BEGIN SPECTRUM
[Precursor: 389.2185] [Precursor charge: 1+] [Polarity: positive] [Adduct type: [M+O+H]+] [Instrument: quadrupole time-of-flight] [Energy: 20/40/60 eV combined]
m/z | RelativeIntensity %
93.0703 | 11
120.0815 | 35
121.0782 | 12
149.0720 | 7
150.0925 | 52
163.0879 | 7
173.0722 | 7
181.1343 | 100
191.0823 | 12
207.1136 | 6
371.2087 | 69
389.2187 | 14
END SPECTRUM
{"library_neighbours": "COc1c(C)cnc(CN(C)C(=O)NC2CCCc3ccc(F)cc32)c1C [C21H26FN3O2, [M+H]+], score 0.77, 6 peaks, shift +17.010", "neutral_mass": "372.2161", "candidate_formulas": "C20H28N4O3 (+0.5 ppm), C17H35ClF2N2S (-3.9 ppm), C14H33ClN4O5 (+6.3 ppm), C15H34ClFN4OS (+10.0 ppm); 48 CHNOPSFCl formulas within 10 ppm", "formula": "C20H28N4O3", "rdbe": "9", "smiles": "COc1c(C)cnc(CN(C)C(=O)c2c3c(nn2C)C(C)OC(C)C3)c1C"}
